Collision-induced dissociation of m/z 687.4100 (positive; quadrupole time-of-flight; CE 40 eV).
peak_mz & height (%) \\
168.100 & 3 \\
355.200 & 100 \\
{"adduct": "[2M+Na]+", "formula": "C19H28N2O3", "fragments": "355.200 C19H28N2NaO3+", "rdbe": "7", "smiles": "CC(O)CC1COCCN1C(=O)NCC1(Cc2ccccc2)CC1", "name": "N-[(1-benzylcyclopropyl)methyl]-3-(2-hydroxypropyl)morpholine-4-carboxamide"}
